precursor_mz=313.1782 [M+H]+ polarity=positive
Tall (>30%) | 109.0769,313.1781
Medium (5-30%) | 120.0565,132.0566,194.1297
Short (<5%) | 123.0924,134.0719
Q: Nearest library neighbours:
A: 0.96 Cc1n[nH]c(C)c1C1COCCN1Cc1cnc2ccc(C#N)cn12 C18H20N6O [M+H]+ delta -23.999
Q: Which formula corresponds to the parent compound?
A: C16H20N6O
Q: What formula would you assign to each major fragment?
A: 194.1297 C10H16N3O+; 120.0565 C6H6N3+; 109.0769 C6H9N2+
Q: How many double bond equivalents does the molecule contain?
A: 10
Q: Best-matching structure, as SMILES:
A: c1cncc2ncc(CN3CCOCC3c3c(C)n[nH]c3C)n12
Q: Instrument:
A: Bruker timsTOF Pro 2
Q: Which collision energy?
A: stepped 20/40/60 eV
Q: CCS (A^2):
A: 169.4
